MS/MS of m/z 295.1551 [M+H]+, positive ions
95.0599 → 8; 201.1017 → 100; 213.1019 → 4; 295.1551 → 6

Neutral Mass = 294.1481
Candidate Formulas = C17H18N4O (-0.8 ppm), C9H22N6O3S (+1.4 ppm), C10H15FN10 (+4.4 ppm); 12 CHNOPSFCl formulas within 5 ppm
Formula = C17H18N4O
Fragments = 213.1019 C13H13N2O+; 201.1017 C12H13N2O+; 95.0599 C5H7N2+
Class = N-alkylindoles
Groups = lactam; benzene ring; indole; imidazole
Smiles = Cc1[nH]cnc1CN1CCc2c(c3ccccc3n2C)C1=O
Name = alosetron
Instrument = Orbitrap ID-X
Collision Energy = NCE 20%
